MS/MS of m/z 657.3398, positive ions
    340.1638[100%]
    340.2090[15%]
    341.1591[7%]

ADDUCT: [2M+Na]+
FORMULA: C17H23N3O3
FRAGMENTS: 340.1638 C17H23N3NaO3+
RDBE: 8
INSTRUMENT: Bruker timsTOF Pro 2
COLLISION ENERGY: 40 eV
CCS: 257.4
